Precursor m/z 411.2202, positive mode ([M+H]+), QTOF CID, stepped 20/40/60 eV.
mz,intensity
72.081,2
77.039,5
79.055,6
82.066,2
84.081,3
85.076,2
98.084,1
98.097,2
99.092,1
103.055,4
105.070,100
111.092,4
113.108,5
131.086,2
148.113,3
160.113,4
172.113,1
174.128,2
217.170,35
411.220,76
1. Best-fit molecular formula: C23H27FN4O2
2. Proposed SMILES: Cc1ccccc1CN1CCCN(Cc2nc(COc3ccc(F)cc3)no2)CC1
3. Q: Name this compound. 1-({3-[(4-fluorophenoxy)methyl]-1,2,4-oxadiazol-5-yl}methyl)-4-[(2-methylphenyl)methyl]-1,4-diazepane
